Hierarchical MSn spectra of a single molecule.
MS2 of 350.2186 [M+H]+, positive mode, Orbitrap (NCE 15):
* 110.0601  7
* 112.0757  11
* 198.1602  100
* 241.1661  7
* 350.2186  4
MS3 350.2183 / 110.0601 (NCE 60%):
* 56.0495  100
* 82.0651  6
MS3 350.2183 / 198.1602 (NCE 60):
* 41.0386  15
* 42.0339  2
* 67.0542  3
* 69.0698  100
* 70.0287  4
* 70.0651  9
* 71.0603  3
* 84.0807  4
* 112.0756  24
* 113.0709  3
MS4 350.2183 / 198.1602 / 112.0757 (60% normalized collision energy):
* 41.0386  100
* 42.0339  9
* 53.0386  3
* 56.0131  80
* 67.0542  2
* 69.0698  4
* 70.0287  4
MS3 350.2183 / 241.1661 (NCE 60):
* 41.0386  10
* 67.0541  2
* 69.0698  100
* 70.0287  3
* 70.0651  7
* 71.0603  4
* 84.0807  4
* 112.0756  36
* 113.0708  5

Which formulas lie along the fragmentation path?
C17H28N5O3+, minus C11H20N4O2 gives C6H8NO+
C17H28N5O3+, minus C7H8N2O2 gives C10H20N3O+, minus C4H10N2 gives C6H10NO+
C17H28N5O3+, minus C6H7NO gives C11H21N4O2+
Q: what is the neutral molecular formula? C17H27N5O3. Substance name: N-[(2-ethyl-1,3-oxazol-5-yl)methyl]-4-(piperidine-1-carbonyl)piperazine-1-carboxamide. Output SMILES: CCc1ncc(CNC(=O)N2CCN(C(=O)N3CCCCC3)CC2)o1.
